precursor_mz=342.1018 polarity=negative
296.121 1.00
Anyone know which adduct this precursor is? [M+Cl]-
What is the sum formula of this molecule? C18H17N3O2
Instrument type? Orbitrap ID-X
Energy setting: NCE 20%
